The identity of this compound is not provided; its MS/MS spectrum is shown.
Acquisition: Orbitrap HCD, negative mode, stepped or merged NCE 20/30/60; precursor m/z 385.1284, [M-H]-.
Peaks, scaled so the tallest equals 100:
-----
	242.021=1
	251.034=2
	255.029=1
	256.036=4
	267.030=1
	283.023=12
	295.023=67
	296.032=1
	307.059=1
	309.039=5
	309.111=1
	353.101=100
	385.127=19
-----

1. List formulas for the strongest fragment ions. 353.101 C20H17O6-, 309.039 C17H9O6-, 295.023 C16H7O6-, 283.023 C15H7O6-, 256.036 C14H8O5-
2. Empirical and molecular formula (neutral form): C21H22O7
3. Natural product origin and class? Polyketides / Polycyclic aromatic polyketides
4. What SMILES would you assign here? CCCCCC(OC)c1c(O)cc2c(c1O)C(=O)c1c(O)cc(O)cc1C2=O
5. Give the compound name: 1,3,6,8-Tetrahydroxy-2-[(1S)-1-methoxyhexyl]anthracene-9,10-dione
